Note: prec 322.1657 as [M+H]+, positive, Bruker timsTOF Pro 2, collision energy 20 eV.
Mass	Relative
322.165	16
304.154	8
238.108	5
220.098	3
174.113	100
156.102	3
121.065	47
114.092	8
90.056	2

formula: C17H23NO5
groups: carboxylic acid; amide; methoxy; benzene ring
smiles: COc1ccccc1CC(=O)N(CCC(=O)O)C1CCOCC1
